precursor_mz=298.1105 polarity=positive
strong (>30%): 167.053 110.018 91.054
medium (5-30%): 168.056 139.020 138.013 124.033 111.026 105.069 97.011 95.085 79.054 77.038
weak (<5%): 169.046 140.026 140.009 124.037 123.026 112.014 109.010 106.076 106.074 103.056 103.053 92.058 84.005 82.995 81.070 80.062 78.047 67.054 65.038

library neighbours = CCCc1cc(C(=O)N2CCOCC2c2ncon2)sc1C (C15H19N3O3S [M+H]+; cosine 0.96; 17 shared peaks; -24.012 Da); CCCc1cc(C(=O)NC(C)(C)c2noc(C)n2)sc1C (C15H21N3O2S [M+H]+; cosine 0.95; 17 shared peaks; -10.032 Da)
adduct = [M+H]+
formula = C14H19NO4S
smiles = CCCc1cc(C(=O)N2CCOCC2C(=O)O)sc1C
name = 4-(5-methyl-4-propylthiophene-2-carbonyl)morpholine-3-carboxylic acid
instrument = Bruker timsTOF Pro 2
collision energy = 60 eV
ccs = 168.2
